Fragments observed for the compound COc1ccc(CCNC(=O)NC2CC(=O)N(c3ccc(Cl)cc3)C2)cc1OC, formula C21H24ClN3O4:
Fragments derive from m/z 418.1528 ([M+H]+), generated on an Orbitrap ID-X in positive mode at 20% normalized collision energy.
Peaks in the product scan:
418.154  48 [C21H25ClN3O4+]
225.124  54 [C11H17N2O3+]
211.064  58 [C10H12ClN2O+]
208.097  41 [C11H14NO3+]
208.053  6
194.037  100 [C10H9ClNO+]
182.118  10 [C10H16NO2+]
165.091  30 [C10H13O2+]
